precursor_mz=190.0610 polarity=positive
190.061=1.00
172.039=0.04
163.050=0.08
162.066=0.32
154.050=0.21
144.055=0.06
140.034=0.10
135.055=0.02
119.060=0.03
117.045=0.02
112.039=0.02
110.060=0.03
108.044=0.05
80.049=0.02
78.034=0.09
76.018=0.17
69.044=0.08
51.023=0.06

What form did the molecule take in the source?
[M+H]+
So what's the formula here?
C9H7N3O2
How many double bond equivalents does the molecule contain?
8
Instrument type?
Orbitrap ID-X
Which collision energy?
NCE 20/30/45/60 merged
